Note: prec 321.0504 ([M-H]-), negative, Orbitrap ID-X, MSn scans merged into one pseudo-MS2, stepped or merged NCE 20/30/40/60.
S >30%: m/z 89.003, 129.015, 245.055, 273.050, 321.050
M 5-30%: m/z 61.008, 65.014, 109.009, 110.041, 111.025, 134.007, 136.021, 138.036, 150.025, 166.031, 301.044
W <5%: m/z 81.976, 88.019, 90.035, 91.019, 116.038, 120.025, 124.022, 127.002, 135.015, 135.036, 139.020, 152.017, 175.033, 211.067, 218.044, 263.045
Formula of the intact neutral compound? C15H12F2N2O2S
What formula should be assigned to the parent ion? C15H11F2N2O2S-
Which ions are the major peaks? 273.050 C14H10FN2OS-; 245.055 C13H10FN2S-; 129.015 C6H3F2O-
2D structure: Cc1sc(NC(=O)COc2ccc(F)cc2F)c(C#N)c1C
